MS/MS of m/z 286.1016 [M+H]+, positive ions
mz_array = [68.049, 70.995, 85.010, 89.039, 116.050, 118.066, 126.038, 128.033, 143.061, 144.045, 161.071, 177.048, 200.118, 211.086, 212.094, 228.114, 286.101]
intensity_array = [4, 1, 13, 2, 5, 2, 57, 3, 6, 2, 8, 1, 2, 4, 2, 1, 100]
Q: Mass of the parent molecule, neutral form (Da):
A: 285.0936
Q: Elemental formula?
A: C15H15N3OS
Q: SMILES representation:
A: Cc1cccc2c(=O)n(Cc3sc(C)nc3C)cnc12
Q: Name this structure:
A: 3-[(2,4-dimethyl-1,3-thiazol-5-yl)methyl]-8-methyl-3,4-dihydroquinazolin-4-one
Q: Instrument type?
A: Bruker timsTOF Pro 2
Q: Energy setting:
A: 20/40/60 eV combined
Q: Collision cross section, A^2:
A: 168.7
